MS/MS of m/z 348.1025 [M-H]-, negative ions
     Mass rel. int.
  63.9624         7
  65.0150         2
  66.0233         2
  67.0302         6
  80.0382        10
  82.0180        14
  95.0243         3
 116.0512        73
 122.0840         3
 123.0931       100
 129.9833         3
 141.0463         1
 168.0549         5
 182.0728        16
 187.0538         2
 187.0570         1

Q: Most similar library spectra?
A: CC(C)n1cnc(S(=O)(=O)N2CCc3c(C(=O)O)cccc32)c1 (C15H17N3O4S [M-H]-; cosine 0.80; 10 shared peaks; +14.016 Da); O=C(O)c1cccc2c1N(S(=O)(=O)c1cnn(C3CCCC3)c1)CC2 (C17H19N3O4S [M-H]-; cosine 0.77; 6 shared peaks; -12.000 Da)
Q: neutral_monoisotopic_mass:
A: 349.1096
Q: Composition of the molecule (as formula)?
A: C16H19N3O4S
Q: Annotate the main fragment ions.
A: 123.0931 C7H11N2-, 116.0512 C8H6N-, 80.0382 C4H4N2-
Q: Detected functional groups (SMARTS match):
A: carboxylic acid, aniline nitrogen, sulfonamide, benzene ring, imidazole
Q: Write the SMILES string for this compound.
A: CC(C)Cn1cnc(S(=O)(=O)N2CCc3cccc(C(=O)O)c32)c1
Q: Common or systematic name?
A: 1-{[1-(2-methylpropyl)-1H-imidazol-4-yl]sulfonyl}-2,3-dihydro-1H-indole-7-carboxylic acid
Q: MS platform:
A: Bruker timsTOF Pro 2
Q: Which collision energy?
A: 60 eV
Q: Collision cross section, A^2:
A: 178.6
